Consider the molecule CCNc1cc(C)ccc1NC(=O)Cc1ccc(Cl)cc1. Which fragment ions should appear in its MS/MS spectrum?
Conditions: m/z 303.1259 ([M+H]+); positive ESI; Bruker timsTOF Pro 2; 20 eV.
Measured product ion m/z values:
m=303.1262 h=689 = C17H20ClN2O+
m=285.1157 h=297 = C17H18ClN2+
m=257.0846 h=39 = C15H14ClN2+
m=160.1001 h=76 = C10H12N2+
m=151.1237 h=1000 = C9H15N2+
m=150.1155 h=28 = C9H14N2+
m=125.0156 h=120 = C7H6Cl+
m=122.0842 h=77 = C7H10N2+
